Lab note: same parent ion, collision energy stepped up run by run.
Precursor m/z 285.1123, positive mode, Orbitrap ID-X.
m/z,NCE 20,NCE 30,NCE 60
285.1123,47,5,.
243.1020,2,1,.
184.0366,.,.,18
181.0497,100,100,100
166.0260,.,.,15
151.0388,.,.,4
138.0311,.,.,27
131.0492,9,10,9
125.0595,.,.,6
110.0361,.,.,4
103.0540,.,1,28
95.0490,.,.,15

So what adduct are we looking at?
[M+H]+
Assign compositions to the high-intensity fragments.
181.0497 C9H9O4+; 166.0260 C8H6O4+; 138.0311 C7H6O3+; 131.0492 C9H7O+; 103.0540 C8H7+; 95.0490 C6H7O+
What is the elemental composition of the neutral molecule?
C17H16O4
npclassifier:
Shikimates and Phenylpropanoids / Flavonoids
What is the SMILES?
COc1cc(O)c(C(=O)C=Cc2ccccc2)c(OC)c1
Give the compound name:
Flavokawain b
Reported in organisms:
Piper methysticum, Piper majusculum and others
